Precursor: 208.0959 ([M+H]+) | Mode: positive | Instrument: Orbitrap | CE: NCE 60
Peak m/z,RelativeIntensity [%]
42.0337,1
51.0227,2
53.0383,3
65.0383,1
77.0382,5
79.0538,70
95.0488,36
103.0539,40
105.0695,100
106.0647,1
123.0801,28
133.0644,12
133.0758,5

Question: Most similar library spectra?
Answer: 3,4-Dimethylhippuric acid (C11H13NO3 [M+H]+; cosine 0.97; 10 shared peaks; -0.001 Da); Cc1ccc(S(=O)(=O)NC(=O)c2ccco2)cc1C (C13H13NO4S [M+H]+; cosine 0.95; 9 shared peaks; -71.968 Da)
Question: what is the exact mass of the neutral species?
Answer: 207.0895
Question: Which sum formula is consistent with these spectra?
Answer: C11H13NO3
Question: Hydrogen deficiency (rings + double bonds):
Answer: 6
Question: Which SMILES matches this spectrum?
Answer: Cc1cc(C)cc(C(=O)NCC(=O)O)c1
Question: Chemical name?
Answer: 3,5-dimethylbenzoic acid glycine
